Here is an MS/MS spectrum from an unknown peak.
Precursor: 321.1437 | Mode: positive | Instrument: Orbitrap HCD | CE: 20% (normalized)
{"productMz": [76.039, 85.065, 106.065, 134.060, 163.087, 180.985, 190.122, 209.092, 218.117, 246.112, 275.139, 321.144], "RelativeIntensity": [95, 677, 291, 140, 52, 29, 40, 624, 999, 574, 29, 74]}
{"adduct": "[M+H]+", "formula": "C16H20N2O5", "smiles": "O=C(O)CNC(=O)Cc1ccc(NC(=O)C2CCCCO2)cc1"}
